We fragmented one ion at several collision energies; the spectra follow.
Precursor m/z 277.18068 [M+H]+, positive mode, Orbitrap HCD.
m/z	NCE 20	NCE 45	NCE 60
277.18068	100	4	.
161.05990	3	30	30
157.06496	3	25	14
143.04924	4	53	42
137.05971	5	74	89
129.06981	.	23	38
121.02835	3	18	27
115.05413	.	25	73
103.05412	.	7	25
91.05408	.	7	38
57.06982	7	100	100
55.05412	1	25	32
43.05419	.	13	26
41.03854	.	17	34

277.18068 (C17H25O3+) is most intense at low collision energy but is overtaken by 57.06982 (C4H9+) at high collision energy.
{"fragments": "161.05990 C10H9O2+, 157.06496 C11H9O+, 143.04924 C10H7O+, 137.05971 C8H9O2+, 129.06981 C10H9+, 121.02835 C7H5O2+, 115.05413 C9H7+, 103.05412 C8H7+", "formula": "C17H24O3", "class": "Phenylpropanoids and polyketides > Cinnamic acids and derivatives > Hydroxycinnamic acids and derivatives", "smiles": "CCCCCCCC(=O)C=Cc1ccc(O)c(OC)c1"}
